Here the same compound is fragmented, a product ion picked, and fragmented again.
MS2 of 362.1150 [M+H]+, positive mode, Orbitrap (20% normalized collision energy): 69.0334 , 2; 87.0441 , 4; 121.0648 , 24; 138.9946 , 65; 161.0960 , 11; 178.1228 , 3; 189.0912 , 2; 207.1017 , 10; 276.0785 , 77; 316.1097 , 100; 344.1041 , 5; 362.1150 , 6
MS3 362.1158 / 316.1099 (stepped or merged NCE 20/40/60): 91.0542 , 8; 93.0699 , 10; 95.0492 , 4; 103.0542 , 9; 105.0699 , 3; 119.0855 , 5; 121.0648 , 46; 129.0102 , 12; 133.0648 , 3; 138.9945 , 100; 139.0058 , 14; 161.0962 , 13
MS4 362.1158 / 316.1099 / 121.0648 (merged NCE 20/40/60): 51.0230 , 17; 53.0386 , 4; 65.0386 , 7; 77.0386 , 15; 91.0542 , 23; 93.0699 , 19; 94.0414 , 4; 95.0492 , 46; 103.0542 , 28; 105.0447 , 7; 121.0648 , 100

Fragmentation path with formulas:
C19H21ClNO4+, minus CH2O2 gives C18H19ClNO2+, minus C10H10ClNO gives C8H9O+
Determine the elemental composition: C19H20ClNO4. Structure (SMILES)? CC(C)(Oc1ccc(CCNC(=O)c2ccc(Cl)cc2)cc1)C(=O)O. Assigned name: bezafibrate.
